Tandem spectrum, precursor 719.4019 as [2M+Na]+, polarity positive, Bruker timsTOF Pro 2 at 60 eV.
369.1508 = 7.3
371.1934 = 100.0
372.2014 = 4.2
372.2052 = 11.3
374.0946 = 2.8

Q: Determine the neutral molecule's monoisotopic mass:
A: 348.2049
Q: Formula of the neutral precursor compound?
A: C19H28N2O4
